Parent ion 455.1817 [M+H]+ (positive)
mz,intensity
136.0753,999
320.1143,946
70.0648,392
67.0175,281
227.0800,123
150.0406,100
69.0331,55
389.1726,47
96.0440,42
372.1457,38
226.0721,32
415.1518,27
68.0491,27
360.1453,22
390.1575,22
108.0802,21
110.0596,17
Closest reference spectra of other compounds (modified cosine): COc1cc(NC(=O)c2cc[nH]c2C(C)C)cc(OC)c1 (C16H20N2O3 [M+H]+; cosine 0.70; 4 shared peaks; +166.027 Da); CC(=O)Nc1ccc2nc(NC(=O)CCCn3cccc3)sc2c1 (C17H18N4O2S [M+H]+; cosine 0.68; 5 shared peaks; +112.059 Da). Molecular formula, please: C25H22N6O3. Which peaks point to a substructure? 70.0648 = pyrrolinium (proline/pyrrolidine immonium). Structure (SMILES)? CC#CC(=O)N1CCC(n2c(=O)n(-c3ccc(Oc4ccccc4)cc3)c3c(N)ncnc32)C1. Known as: Tirabrutinib. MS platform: Orbitrap ID-X. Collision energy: NCE 45%.
